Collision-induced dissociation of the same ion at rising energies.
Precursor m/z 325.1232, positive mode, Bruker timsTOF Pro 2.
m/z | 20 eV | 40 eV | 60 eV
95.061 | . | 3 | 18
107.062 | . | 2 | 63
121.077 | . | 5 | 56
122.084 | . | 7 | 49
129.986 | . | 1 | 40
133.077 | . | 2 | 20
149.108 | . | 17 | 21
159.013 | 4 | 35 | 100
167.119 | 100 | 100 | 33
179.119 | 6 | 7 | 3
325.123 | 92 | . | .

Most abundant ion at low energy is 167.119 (C9H15N2O+); at high energy it is 159.013 (C6H5ClFN2+).
1. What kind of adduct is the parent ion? [M+H]+
2. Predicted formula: C15H18ClFN4O
3. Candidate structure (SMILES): Cn1ccnc1C1OCCCC1CNc1ncc(Cl)cc1F
4. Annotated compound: 5-chloro-3-fluoro-N-{[(2R,3S)-2-(1-methyl-1H-imidazol-2-yl)oxan-3-yl]methyl}pyridin-2-amine
